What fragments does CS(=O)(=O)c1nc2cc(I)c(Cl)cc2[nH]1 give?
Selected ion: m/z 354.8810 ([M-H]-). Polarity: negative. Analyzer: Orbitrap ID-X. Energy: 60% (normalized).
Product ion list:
101.014; 6.6
113.014; 9.4 C7HN2-
126.904; 71.3 I-
147.982; 18.1 C7HClN2-
148.990; 100.0 C7H2ClN2-
193.007; 8.5 C8H5N2O2S-
227.975; 58.6 C8H5ClN2O2S-
240.926; 5.1 C7H2IN2-
274.887; 6.7 C7HClIN2-
275.894; 78.4 C7H2ClIN2-
291.890; 4.2
354.880; 5.5 C8H5ClIN2O2S-
